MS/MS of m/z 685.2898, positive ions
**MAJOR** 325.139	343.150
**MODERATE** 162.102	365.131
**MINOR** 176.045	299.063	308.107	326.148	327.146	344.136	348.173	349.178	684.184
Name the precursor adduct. [2M+H]+
Which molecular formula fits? C14H17F3N6O
Precursor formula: C28H35F6N12O2+
Functional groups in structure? alcohol; pyrimidine; trifluoromethyl
Tentative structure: Cn1cnnc1C1CC(O)C(CNc2nccc(C(F)(F)F)n2)C1
Instrument: Bruker timsTOF Pro 2
Energy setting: stepped 20/40/60 eV
Collision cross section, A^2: 233.3
